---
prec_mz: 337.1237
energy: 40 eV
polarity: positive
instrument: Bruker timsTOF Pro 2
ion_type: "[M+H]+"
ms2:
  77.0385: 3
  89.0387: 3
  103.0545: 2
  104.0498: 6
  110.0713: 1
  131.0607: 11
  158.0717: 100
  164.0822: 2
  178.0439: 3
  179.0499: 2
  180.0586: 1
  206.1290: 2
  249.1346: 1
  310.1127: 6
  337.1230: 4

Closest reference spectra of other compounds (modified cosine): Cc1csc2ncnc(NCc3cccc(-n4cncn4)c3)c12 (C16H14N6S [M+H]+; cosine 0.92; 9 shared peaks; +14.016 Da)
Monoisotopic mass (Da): 336.1157
Which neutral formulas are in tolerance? C17H16N6S (+2.1 ppm), C9H17F5N6S (+2.6 ppm), C15H18FN4O2P (+3.8 ppm), C13H24N2O4S2 (-3.9 ppm), C16H23F3S2 (-8.6 ppm); 75 CHNOPSFCl formulas within 10 ppm
So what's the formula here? C17H16N6S
Q: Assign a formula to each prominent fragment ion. 158.0717 C9H8N3+, 104.0498 C7H6N+, 89.0387 C7H5+
Proposed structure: CCc1nc(NCc2cccc(-n3cncn3)c2)c2ccsc2n1
